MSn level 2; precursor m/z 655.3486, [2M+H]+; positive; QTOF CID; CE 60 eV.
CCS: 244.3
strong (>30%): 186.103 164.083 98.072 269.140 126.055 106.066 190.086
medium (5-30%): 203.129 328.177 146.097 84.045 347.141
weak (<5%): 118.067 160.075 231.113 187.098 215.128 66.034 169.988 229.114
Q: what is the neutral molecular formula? C17H21N5O2
Peak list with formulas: 186.103 C11H12N3+; 164.083 C8H10N3O+; 98.072 C4H8N3+
Proposed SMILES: CC(=O)N1CC(C(=O)NC(c2ccccc2)c2nnc(C)n2C)C1
